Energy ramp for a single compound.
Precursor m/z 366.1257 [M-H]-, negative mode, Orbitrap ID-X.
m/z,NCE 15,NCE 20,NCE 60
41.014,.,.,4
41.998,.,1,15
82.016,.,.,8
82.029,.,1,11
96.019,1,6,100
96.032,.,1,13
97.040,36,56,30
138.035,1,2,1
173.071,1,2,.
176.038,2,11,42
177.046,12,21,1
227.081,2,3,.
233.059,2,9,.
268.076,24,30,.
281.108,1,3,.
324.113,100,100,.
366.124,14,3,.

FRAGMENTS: 324.113 C18H15FN3O2-, 97.040 C4H5N2O-, 41.998 CNO-
FORMULA: C20H18FN3O3
SMILES: Cc1cc(NC(=O)C(Cc2ccccc2)NC(=O)c2ccc(F)cc2)no1
